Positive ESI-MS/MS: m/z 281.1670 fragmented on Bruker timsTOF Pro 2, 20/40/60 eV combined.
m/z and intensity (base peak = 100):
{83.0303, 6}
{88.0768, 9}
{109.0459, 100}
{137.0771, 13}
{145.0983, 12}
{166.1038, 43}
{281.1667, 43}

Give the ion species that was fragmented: [M+H]+
If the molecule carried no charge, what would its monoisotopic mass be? 280.1587
Which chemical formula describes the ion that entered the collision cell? C15H22FN2O2+
MS2 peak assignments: 166.1038 C10H13FN+; 145.0983 C6H13N2O2+; 137.0771 C9H10F+; 109.0459 C7H6F+; 88.0768 C4H10NO+
Note: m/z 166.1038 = C10H13FN+
If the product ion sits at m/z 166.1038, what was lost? C5H9NO2
Diagnostic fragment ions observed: 109.0459 = fluorobenzyl
Molecular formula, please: C15H21FN2O2
Ring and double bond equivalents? 6
What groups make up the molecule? amide; secondary amine; benzene ring; morpholine; aryl fluoride
Write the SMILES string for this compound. CC(Cc1ccccc1F)NCC(=O)N1CCOCC1
